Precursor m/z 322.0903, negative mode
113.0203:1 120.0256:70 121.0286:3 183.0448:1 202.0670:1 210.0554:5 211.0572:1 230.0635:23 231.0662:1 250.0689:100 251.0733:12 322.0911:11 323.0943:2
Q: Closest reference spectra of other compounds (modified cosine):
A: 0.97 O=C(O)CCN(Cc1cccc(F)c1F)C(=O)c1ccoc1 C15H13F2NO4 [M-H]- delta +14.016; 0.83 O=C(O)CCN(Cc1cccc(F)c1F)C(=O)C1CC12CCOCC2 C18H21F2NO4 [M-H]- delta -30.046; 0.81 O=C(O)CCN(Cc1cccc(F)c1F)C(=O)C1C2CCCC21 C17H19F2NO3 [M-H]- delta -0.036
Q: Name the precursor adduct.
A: [M-H]-
Q: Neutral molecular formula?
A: C16H15F2NO4
Q: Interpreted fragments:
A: 250.0689 C13H10F2NO2-, 210.0554 C13H8NO2-, 120.0256 C7H3FN-
Q: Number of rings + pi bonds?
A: 9
Q: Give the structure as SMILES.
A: Cc1occc1C(=O)N(CCC(=O)O)Cc1cccc(F)c1F
Q: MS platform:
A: Bruker timsTOF Pro 2
Q: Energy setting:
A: 20 eV
Q: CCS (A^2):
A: 173.7
